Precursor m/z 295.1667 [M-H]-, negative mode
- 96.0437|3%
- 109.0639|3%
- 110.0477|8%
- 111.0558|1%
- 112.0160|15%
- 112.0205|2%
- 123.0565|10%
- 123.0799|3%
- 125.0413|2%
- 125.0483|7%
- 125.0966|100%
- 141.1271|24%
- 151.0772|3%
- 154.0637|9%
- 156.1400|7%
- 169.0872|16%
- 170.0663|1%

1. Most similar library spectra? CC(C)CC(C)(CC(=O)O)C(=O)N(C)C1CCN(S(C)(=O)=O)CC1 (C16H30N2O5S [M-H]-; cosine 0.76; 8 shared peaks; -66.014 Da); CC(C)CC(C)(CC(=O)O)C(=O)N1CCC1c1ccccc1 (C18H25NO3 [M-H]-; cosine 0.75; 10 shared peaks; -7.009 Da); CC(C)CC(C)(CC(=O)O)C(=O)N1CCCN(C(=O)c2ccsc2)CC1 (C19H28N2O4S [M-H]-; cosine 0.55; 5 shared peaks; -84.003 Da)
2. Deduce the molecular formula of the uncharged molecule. C15H24N2O4
3. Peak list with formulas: 169.0872 C9H13O3-; 156.1400 C9H18NO-; 154.0637 C8H10O3-; 141.1271 C9H17O-; 125.0966 C8H13O-; 125.0483 C6H7NO2-; 123.0565 C6H7N2O-; 112.0160 C5H4O3-
4. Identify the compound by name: 3-[(3,5-dimethyl-1,2-oxazol-4-yl)(methyl)carbamoyl]-3,5-dimethylhexanoic acid
5. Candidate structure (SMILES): Cc1noc(C)c1N(C)C(=O)C(C)(CC(=O)O)CC(C)C
6. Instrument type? Bruker timsTOF Pro 2
7. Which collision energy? 40 eV
8. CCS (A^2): 170.0
